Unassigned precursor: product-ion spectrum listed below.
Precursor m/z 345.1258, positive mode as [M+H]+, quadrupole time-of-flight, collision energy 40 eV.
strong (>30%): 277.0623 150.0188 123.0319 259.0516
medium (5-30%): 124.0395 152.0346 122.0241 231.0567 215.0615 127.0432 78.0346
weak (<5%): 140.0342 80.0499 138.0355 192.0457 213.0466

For [M+H]+ the neutral molecule weighs 345.1258 - 1.0073 = 344.1185.
81 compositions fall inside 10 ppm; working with C18H17FN2O4 (+3.7 ppm; RDBE 11).
Identify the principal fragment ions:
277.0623 C13H10FN2O4+, loss of C5H8
259.0516 C13H8FN2O3+, loss of C5H10O
152.0346 C7H6NO3+, loss of C11H12FNO
150.0188 C7H4NO3+, loss of C11H14FNO
124.0395 C6H6NO2+, loss of C12H12FNO2
123.0319 C6H5NO2+, loss of C12H13FNO2
122.0241 C6H4NO2+, loss of C12H14FNO2
Observed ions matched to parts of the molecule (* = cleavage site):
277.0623 *Oc1cc(F)ccc1NC(=O)c1cncc(C(=O)O)c1
259.0516 *c1cc(F)ccc1NC(=O)c1cncc(C(=O)O)c1
152.0346 *C(=O)c1cncc(C(=O)O)c1
150.0188 *C(=O)c1cncc(C(=O)O)c1
Identified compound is 5-{[2-(cyclopentyloxy)-4-fluorophenyl]carbamoyl}pyridine-3-carboxylic acid; C18H17FN2O4; O=C(O)c1cncc(C(=O)Nc2ccc(F)cc2OC2CCCC2)c1
